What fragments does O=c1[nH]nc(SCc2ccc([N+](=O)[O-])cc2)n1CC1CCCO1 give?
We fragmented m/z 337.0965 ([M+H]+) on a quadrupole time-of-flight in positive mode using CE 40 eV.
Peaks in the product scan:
**LOW [≤ 5 %]** 91.0548 [C7H7+] / 154.0069 [C5H4N3OS+]
**MID [5–30 %]** 65.0396 [C5H5+] / 67.0550 [C5H7+] / 84.0577 / 85.0654 [C5H9O+] / 116.9992 / 120.0446 [C7H6NO+] / 121.0112 [C7H5S+] / 122.0192 / 168.0118 [C7H6NO2S+] / 177.0533 / 206.0386 [C9H8N3OS+] / 236.0361 / 265.0392 [C10H9N4O3S+]
**HIGH [> 30 %]** 78.0472 [C6H6+] / 106.0417 / 136.0397 [C7H6NO2+] / 207.0466 / 253.0395 [C9H9N4O3S+]
CCS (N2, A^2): 173.5
